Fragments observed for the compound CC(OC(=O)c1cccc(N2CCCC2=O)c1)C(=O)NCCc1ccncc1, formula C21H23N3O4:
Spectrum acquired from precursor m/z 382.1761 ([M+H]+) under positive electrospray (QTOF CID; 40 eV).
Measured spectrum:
30-100%	106.066	188.071
5-30%	160.076
0-5%	149.108
CCS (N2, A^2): 183.3
